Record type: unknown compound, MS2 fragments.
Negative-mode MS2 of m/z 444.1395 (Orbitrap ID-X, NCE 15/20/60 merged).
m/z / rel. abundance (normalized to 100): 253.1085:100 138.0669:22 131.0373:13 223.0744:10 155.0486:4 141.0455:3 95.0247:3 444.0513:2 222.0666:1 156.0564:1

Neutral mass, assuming [M-H]-: 444.1395 + 1.0073 = 445.1468 Da.
Elemental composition C20H18F3N7O2 (-1.4 ppm, RDBE 14), picked from 115 formulas within 5 ppm.
Proposed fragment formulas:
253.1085 C14H13N4O-, loss of C6H4F3N3O
141.0455 C9H5N2-, loss of C11H12F3N5O2
138.0669 C6H8N3O-, loss of C14H9F3N4O
95.0247 C4H3N2O-, loss of C16H14F3N5O
Putative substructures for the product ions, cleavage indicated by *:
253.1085 *n1ccc2cc(Oc3cc(CNC)ncn3)ccc21
138.0669 *Oc1cc(CNC)ncn1
95.0247 *Oc1cc(*)ncn1
The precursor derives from Acrizanib (C20H18F3N7O2), SMILES CNCc1cc(Oc2ccc3c(ccn3C(=O)Nc3cc(C(F)(F)F)n(C)n3)c2)ncn1.
